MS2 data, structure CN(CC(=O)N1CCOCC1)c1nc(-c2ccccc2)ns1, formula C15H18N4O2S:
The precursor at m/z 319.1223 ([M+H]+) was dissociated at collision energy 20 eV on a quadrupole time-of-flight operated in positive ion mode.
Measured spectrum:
204.059:0.713 = C10H10N3S+,206.057:0.046,232.054:1.000 = C11H10N3OS+,234.052:0.060,319.123:0.775 = C15H19N4O2S+
CCS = 174.3
